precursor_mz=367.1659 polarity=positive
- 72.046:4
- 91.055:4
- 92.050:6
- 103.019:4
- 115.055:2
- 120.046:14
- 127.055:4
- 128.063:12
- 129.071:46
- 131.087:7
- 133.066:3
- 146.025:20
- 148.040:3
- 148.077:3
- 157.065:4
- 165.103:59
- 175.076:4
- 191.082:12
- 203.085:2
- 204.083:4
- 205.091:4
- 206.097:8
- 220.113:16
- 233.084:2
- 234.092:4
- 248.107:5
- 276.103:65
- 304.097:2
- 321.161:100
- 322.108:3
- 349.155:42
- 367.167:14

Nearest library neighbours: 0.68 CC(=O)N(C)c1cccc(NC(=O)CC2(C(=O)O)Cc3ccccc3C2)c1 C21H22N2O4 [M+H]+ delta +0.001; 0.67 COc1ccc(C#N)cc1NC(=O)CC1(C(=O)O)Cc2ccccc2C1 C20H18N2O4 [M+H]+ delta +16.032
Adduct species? [M+H]+
Neutral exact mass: 366.1580
Formula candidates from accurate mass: C11H26ClF3N6S (+1.6 ppm), C21H22N2O4 (+1.8 ppm), C10H23F4N6O2P (+8.2 ppm); 80 CHNOPSFCl formulas within 10 ppm
Composition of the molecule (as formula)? C21H22N2O4
Which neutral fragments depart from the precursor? CH2O2 (formic acid (or H2O + CO)) to 321.161
Report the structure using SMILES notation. CN(C)C(=O)c1cccc(NC(=O)CC2(C(=O)O)Cc3ccccc3C2)c1
Instrument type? Bruker timsTOF Pro 2
Which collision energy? 20/40/60 eV combined
CCS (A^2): 195.0
